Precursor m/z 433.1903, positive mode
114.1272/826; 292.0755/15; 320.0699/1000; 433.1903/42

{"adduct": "[M+H]+", "neutral_mass": "432.1831", "candidate_formulas": "C21H28N4O4S (-0.2 ppm), C19H30FN2O6P (+1.1 ppm), C23H29ClN2O4 (+3.3 ppm), C25H20N8 (+4.5 ppm); 84 CHNOPSFCl formulas within 5 ppm", "formula": "C21H28N4O4S", "fragments": "320.0699 C14H14N3O4S+; 114.1272 C7H16N+", "smiles": "COc1ccc(C(c2sc3ncnn3c2O)N(C)C2CCCCC2)c(OC)c1OC", "instrument": "Orbitrap ID-X", "collision_energy": "NCE 20"}
